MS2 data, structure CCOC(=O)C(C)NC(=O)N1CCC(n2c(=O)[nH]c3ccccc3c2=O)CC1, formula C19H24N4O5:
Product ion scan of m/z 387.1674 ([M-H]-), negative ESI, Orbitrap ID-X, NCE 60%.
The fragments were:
strong (>30%): 161.0343
medium (5-30%): 41.9980 244.1073
weak (<5%): 118.0288
